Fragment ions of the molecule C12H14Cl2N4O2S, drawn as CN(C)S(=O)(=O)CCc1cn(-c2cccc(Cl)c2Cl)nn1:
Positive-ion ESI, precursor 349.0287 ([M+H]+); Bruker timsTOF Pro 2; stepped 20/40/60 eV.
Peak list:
s (above 30% of base peak) | 171.9722,303.9711 [C10H8Cl2N3O2S+]
m (5-30%) | 108.9847 [C6H2Cl+],140.0500,142.0659,144.9614,172.9694,176.0712,177.0345,182.9769,209.9878,212.0030
w (below 5%) | 115.0548,141.0574,149.0159,175.0193
